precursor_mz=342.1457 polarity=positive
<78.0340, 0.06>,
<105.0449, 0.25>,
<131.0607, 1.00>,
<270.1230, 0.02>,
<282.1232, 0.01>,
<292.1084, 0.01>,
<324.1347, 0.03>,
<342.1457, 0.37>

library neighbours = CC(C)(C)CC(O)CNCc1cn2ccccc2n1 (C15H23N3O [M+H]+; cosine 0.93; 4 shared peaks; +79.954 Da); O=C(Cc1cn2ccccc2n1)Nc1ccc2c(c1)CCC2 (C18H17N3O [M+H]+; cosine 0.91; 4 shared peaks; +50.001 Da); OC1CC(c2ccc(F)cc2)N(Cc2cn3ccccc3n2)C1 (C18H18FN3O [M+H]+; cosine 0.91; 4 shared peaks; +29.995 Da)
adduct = [M+H]+
formula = C18H19N3O4
precursor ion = C18H20N3O4+
fragments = 324.1347 C18H18N3O3+; 131.0607 C8H7N2+
smiles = O=C(COC)Nc1ccc(OC)c(OCc2cn3ccccc3n2)c1
name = N-[3-({imidazo[1,2-a]pyridin-2-yl}methoxy)-4-methoxyphenyl]-2-methoxyacetamide
instrument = Bruker timsTOF Pro 2
collision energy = stepped 20/40/60 eV
ccs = 178.3
